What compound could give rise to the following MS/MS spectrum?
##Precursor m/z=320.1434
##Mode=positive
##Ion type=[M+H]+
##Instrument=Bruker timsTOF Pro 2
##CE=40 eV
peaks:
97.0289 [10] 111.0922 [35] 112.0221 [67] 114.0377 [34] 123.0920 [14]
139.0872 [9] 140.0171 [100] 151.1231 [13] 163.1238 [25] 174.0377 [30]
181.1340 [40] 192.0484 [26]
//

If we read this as [M+H]+, the neutral should be 320.1434 - 1.0073 = 319.1361 Da.
Within 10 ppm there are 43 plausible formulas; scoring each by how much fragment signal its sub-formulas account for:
C13H22FN3O3S -1.5 ppm, 86%
C16H21N3O2S +2.1 ppm, 100%
C9H18FN9OS +7.0 ppm, 97%
C13H25N3O2S2 -8.4 ppm, 86%
Tied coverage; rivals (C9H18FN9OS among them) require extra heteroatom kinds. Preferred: C16H21N3O2S, +2.1 ppm, RDBE 8.
Assign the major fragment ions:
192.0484 C10H10NOS+, loss of C6H12N2O
181.1340 C10H17N2O+, loss of C6H5NOS
174.0377 C10H8NS+, loss of C6H14N2O2
140.0171 C6H6NOS+, loss of C10H16N2O
114.0377 C5H8NS+, loss of C11H14N2O2
112.0221 C5H6NS+, loss of C11H16N2O2
111.0922 C6H11N2+, loss of C10H11NO2S
Matched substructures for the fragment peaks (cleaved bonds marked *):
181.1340 *C1CCOC1c1c(C)nn(C)c1C
140.0171 *C(=O)Nc1cscc1C
114.0377 *Nc1cscc1C
112.0221 *Nc1cscc1C
So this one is (2S,3S)-N-(4-methylthiophen-3-yl)-2-(1,3,5-trimethyl-1H-pyrazol-4-yl)oxolane-3-carboxamide, C16H21N3O2S, with SMILES Cc1cscc1NC(=O)C1CCOC1c1c(C)nn(C)c1C.
